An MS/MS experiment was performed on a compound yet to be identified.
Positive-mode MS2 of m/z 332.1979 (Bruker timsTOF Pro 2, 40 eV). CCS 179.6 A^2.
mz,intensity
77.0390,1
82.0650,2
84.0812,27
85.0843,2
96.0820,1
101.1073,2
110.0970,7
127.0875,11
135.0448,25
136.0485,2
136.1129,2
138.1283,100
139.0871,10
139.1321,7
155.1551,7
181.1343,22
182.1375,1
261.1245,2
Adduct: [M+H]+
Diagnostic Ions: 84.0812 = tetrahydropyridinium (piperidine type)
Formula: C18H25N3O3
Smiles: O=C(NCc1cccc2c1OCO2)NC1CCN(CC2CC2)CC1
